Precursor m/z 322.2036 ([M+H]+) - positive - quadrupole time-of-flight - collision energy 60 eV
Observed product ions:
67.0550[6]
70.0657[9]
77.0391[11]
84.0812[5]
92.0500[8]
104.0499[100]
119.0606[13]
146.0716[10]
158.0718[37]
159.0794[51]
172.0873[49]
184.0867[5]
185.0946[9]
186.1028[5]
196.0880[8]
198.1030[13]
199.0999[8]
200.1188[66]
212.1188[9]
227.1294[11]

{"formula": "C19H23N5", "groups": "tertiary amine, nitrile, benzene ring, piperidine", "smiles": "N#CC1CCC(N2CCCC(c3n[nH]c(-c4ccccc4)n3)C2)C1", "name": "3-[3-(5-phenyl-1H-1,2,4-triazol-3-yl)piperidin-1-yl]cyclopentane-1-carbonitrile"}
